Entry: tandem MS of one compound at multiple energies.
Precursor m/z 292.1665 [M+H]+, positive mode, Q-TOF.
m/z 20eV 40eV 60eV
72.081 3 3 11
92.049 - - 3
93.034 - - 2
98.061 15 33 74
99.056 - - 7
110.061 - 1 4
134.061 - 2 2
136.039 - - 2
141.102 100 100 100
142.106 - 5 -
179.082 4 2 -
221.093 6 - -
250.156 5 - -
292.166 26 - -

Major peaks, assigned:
141.102 C7H13N2O+, 98.061 C5H8NO+, 72.081 C4H10N+
Which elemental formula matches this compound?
C15H21N3O3
Any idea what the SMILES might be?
O=C(C)Nc1cccc(OCCNC(=O)N2CCCC2)c1
